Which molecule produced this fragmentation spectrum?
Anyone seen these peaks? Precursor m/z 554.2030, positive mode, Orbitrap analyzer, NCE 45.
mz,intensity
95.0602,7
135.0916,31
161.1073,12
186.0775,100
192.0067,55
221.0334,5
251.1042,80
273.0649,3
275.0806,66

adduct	[M+H]+
formula	C26H23F4N9O
class	Pyridinecarboxylic acids and derivatives
smiles	N#CCC1(n2cc(-c3ncnc4[nH]ccc34)cn2)CN(C2CCN(C(=O)c3ccnc(C(F)(F)F)c3F)CC2)C1
name	Itacitinib
